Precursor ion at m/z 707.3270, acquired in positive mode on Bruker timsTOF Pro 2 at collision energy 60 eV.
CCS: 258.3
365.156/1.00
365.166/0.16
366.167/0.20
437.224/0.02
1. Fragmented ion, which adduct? [2M+Na]+
2. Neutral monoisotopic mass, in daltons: 342.1692
3. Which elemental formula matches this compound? C18H22N4O3
4. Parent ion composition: C36H44N8NaO6+
5. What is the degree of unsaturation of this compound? 10
